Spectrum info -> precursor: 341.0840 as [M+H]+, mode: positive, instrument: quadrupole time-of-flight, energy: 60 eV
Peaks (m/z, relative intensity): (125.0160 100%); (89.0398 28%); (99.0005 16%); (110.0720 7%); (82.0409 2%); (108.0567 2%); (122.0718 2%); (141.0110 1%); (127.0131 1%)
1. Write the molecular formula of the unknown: C14H17ClN4O2S
2. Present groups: sulfonamide; benzene ring; aryl chloride
3. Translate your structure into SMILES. C1CC1c1nncn1CCNS(=O)(=O)c1c(C)cccc1Cl
